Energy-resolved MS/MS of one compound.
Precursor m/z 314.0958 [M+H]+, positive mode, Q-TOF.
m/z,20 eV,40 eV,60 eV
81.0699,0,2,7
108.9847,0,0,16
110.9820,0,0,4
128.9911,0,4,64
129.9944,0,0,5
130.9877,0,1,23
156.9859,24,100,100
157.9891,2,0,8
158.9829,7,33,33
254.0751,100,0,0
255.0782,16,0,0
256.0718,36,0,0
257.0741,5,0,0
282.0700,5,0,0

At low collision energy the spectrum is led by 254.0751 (C13H14ClFNO+); at high energy, 156.9859 (C7H3ClFO+) takes over.
Major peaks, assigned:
254.0751 C13H14ClFNO+, 156.9859 C7H3ClFO+, 128.9911 C6H3ClF+
From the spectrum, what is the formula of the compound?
C15H17ClFNO3
What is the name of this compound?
methyl 1-(2-chloro-6-fluorobenzamido)cyclohexane-1-carboxylate
SMILES:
COC(=O)C1(NC(=O)c2c(F)cccc2Cl)CCCCC1
